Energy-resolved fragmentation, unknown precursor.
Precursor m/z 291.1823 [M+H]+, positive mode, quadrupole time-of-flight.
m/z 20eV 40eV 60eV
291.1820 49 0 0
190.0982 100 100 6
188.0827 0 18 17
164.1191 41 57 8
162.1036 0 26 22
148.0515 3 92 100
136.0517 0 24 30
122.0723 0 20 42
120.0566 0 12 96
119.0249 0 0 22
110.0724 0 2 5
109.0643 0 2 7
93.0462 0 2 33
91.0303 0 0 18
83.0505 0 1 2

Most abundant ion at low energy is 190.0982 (C10H12N3O+); at high energy it is 148.0515 (C7H6N3O+).
- Based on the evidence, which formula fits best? C15H22N4O2
- Structure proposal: O=C(NCC1CCCO1)Nc1cccnc1N1CCCC1
- Identity: 3-[(oxolan-2-yl)methyl]-1-[2-(pyrrolidin-1-yl)pyridin-3-yl]urea
